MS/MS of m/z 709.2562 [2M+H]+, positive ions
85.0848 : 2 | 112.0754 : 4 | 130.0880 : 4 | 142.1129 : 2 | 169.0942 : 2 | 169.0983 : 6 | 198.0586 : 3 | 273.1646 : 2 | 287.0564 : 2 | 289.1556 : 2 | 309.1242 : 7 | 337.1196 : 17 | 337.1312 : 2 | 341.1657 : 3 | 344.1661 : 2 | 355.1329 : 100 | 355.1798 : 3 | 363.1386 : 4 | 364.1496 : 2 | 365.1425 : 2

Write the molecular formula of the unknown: C16H22N2O5S
Which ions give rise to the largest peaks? 198.0586 C9H12NO2S+, 130.0880 C6H12NO2+, 112.0754 C6H10NO+
What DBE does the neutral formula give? 7
functional_groups: carboxylic acid; amide; sulfonamide; benzene ring; piperidine
Compound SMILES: CNS(=O)(=O)c1ccc(CCC(=O)N2CCCC(C(=O)O)C2)cc1
MS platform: Bruker timsTOF Pro 2
Collision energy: stepped 20/40/60 eV
CCS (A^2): 245.6
